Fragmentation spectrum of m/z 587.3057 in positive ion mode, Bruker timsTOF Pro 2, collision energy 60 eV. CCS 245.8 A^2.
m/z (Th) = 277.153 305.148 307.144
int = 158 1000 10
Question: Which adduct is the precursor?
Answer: [2M+Na]+
Question: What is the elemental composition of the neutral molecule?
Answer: C14H22N2O4
Question: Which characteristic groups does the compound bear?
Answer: amide, lactam, alcohol
Question: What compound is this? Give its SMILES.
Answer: C1CCCN(CC(=O)N2CC3(CCOC3)C2)C(=O)C1O
Question: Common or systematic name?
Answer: 3-hydroxy-1-(2-{6-oxa-2-azaspiro[3.4]octan-2-yl}-2-oxoethyl)azepan-2-one
